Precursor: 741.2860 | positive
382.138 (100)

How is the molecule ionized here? [2M+Na]+
Empirical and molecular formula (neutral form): C18H21N3O5
Label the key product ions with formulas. 382.138 C18H21N3NaO5+
Instrument: Bruker timsTOF Pro 2
Which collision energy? 20 eV
Collision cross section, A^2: 273.3
